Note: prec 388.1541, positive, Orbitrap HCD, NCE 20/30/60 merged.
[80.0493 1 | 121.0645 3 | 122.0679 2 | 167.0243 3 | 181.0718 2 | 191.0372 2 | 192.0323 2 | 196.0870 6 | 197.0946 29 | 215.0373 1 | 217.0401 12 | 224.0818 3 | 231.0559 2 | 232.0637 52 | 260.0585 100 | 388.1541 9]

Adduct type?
[M+H]+
Formula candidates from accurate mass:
C19H22ClN5O2 (+1.6 ppm), C13H26FN3O7S (-1.9 ppm), C18H22N5O3P (+2.1 ppm), C19H24F3NO2S (-3.0 ppm), C11H26ClN7O4S (+3.3 ppm); 52 CHNOPSFCl formulas within 5 ppm
Identify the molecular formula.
C19H22ClN5O2
Label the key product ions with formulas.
260.0585 C13H11ClN3O+, 232.0637 C12H11ClN3+, 224.0818 C13H10N3O+, 197.0946 C12H11N3+, 196.0870 C12H10N3+
Best-matching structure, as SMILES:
Cc1cc(C)nc(Nc2ccc(Cl)c(C(=O)N(C)C3CCN(C)C3=O)c2)n1
